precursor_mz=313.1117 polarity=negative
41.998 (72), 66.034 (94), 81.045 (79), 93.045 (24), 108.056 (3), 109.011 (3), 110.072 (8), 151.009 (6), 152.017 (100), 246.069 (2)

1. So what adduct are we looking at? [M-H]-
2. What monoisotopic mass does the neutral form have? 314.1201
3. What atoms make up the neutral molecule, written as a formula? C16H18N4OS
4. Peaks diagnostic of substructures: 41.998 = cyanate
5. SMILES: O=C(CC(c1ccsc1)n1cccc1)NCCc1cnc[nH]1
6. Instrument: Orbitrap ID-X
7. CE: NCE 60
